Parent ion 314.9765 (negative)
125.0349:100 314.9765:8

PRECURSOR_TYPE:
[M-H]-
Neutral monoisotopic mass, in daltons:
315.9840
Top-ranked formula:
C12H10Cl2N2O2S
Predicted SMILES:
O=c1cc(CSCc2c(Cl)cccc2Cl)[nH]c(=O)[nH]1
MS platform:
Orbitrap ID-X
Energy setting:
NCE 15
